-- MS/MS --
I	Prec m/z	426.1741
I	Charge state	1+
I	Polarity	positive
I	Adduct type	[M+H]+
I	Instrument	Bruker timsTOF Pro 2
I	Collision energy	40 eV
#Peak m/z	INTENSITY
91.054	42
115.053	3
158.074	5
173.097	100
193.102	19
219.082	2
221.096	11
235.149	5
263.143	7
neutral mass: 425.1661
fragments: 173.097 C12H13O+, 158.074 C11H10O+, 91.054 C7H7+
formula: C24H27NO4S
name: N-benzyl-N-(1,1-dioxo-1lambda6-thiolan-3-yl)-2-[5-(propan-2-yl)-1-benzofuran-3-yl]acetamide
smiles: CC(C)c1ccc2occ(CC(=O)N(Cc3ccccc3)C3CCS(=O)(=O)C3)c2c1
